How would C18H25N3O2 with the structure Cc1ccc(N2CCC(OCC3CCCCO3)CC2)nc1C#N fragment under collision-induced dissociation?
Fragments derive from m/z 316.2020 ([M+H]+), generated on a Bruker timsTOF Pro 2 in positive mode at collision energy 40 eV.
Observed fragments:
117.045	5
146.072	100
172.088	19
200.119	18
CCS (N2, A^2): 168.8
